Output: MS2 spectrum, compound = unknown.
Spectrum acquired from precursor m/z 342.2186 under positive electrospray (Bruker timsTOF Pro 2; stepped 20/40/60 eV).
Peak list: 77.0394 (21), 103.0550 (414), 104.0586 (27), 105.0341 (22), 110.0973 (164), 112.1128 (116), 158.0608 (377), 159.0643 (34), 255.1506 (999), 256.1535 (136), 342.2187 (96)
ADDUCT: [M+H]+
FORMULA: C20H27N3O2
SMILES: O1CCN(CC2CCN(Cc3ncc(-c4ccccc4)o3)CC2)CC1
